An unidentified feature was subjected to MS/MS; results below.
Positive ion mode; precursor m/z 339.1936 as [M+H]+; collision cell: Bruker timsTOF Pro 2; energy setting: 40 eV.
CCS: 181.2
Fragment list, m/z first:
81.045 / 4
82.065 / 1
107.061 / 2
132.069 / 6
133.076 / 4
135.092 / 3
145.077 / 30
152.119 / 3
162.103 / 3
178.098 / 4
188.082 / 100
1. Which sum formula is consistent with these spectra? C18H22N6O
2. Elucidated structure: O=C(NCCc1cn2ccccc2n1)N1CCCCC1c1cn[nH]c1
